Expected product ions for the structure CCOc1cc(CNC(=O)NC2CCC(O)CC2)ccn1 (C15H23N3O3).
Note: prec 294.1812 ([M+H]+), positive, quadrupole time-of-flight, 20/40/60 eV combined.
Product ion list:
mz 80.0500 abund 7; mz 81.0703 abund 6; mz 90.0342 abund 2; mz 98.0969 abund 6; mz 105.0451 abund 3; mz 108.0451 abund 6; mz 109.0525 abund 3; mz 123.0560 abund 3; mz 125.0717 abund 5; mz 133.0403 abund 13
mz 151.0510 abund 47; mz 168.0777 abund 6; mz 179.0823 abund 16; mz 248.1404 abund 8; mz 266.1511 abund 5; mz 294.1822 abund 100
